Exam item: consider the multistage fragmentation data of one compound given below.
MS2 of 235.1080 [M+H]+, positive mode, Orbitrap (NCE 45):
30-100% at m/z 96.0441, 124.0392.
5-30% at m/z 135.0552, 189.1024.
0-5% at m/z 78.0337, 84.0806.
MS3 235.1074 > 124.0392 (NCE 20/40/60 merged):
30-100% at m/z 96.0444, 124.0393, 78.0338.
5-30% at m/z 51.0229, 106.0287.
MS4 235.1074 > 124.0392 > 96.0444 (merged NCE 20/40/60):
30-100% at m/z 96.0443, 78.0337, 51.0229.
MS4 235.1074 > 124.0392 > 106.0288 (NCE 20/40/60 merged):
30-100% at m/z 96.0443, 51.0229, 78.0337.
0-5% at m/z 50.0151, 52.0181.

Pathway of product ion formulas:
C12H15N2O3+ -(C6H9NO)-> C6H6NO2+ -(CO)-> C5H6NO+
C12H15N2O3+ -(C6H9NO)-> C6H6NO2+ -(H2O)-> C6H4NO+
So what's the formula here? C12H14N2O3
Report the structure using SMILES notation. O=C(O)C1CCN(C(=O)c2ccccn2)CC1
